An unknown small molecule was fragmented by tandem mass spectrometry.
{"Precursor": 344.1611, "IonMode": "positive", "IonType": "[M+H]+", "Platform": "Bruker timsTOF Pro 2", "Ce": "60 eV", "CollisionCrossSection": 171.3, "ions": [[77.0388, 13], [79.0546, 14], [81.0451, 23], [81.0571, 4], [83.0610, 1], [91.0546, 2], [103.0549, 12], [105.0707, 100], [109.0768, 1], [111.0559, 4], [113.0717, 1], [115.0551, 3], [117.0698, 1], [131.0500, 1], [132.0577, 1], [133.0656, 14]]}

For [M+H]+ the neutral molecule weighs 344.1611 - 1.0073 = 343.1538.
Entry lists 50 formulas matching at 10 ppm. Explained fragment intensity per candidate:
C11H21N9O2S -0.2 ppm, 97%
C18H21N3O4 +1.8 ppm, 97%
C16H18FN7O -5.4 ppm, 99%
C11H18FN9O3 +6.3 ppm, 99%
Tie-break: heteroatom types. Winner C18H21N3O4 (+1.8 ppm, RDBE 10); runner-up C16H18FN7O needs more element kinds.
Assign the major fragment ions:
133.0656 C9H9O+, loss of C9H13N3O3
105.0707 C8H9+, loss of C10H13N3O4
103.0549 C8H7+, loss of C10H15N3O4
81.0571 C5H7N+, loss of C13H15N2O4
81.0451 C4H5N2+, loss of C14H17NO4
79.0546 C6H7+, loss of C12H15N3O4
77.0388 C6H5+, loss of C12H17N3O4; phenyl
Give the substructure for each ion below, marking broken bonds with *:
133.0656 *C1Cc2cccc(C)c2O1
105.0707 *Cc1cccc(C)c1*
103.0549 *Cc1cccc(C)c1*
The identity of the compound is CCc1noc(COC2CN(C(=O)C3Cc4cccc(C)c4O3)C2)n1, formula C18H21N3O4.
